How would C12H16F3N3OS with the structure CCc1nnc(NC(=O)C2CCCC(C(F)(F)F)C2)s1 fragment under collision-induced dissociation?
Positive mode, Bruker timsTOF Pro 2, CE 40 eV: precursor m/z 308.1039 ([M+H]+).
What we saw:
```text
m/z:75.0016 | rel:9
m/z:88.0221 | rel:3
m/z:109.0451 | rel:3
m/z:111.0608 | rel:12
m/z:113.0172 | rel:5
m/z:130.0439 | rel:100
m/z:131.0669 | rel:19
m/z:132.0397 | rel:5
m/z:151.0732 | rel:4
```
CCS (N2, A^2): 169.8
